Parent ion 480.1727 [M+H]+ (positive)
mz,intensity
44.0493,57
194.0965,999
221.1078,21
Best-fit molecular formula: C26H23F2N3O4
Annotate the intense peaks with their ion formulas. 194.0965 C14H12N+, 44.0493 C2H6N+
What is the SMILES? CC(NC(=O)C(O)c1cc(F)cc(F)c1)C(=O)NC1C(=O)N(C)c2ccccc2-c2ccccc21
Instrument: Orbitrap ID-X
Energy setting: NCE 60
